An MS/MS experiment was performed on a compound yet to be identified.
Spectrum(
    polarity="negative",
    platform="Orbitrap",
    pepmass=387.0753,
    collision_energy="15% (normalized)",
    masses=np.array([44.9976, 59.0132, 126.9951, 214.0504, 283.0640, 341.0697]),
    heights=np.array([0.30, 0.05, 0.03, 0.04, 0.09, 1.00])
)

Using [M+HCOO]-, the arithmetic 387.0753 - 44.9982 gives 342.0771 Da for M.
50 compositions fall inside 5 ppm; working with C18H15ClN2O3 (-0.1 ppm; RDBE 12).
How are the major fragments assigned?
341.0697 C18H14ClN2O3-, loss of formic acid from the adduct (CH2O2)
214.0504 C12H8NO3-, loss of C7H8ClNO2
126.9951 C6H4ClO-, loss of C13H12N2O4
59.0132 C2H3O2-, loss of C17H13ClN2O3
Fragment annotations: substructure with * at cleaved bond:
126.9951 *Oc1ccc(Cl)cc1
59.0132 *OCC(*)=O
With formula C18H15ClN2O3, the structure that explains the spectrum is O=C(COc1ccc(Cl)cc1)NCc1cncc(-c2ccco2)c1.
